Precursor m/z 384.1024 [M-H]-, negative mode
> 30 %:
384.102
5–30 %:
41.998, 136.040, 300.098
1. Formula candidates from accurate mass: C19H19N3O4S (+0.1 ppm), C10H23Cl2F2N5O4 (+0.4 ppm), C12H16F5N7S (-2.9 ppm), C15H18F2N5O3P (-4.8 ppm); 71 CHNOPSFCl formulas within 5 ppm
2. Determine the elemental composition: C19H19N3O4S
3. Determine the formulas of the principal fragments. 300.098 C15H14N3O4-, 136.040 C7H6NO2-, 41.998 CNO-
4. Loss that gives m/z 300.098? C4H4S
5. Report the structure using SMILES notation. O=C(NC1CC2CC1N(C(=O)Nc1ccc3c(c1)OCO3)C2)c1cccs1
6. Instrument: Orbitrap ID-X
7. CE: 20% (normalized)
